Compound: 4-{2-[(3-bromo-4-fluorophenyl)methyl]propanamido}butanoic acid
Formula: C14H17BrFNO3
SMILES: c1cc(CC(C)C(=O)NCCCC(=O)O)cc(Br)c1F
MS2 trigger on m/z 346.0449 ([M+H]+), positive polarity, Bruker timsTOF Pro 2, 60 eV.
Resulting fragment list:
strong (>30%): 135.061 186.956
medium (5-30%): 86.061 107.030 108.037 136.068
weak (<5%): 87.044 115.054 116.062
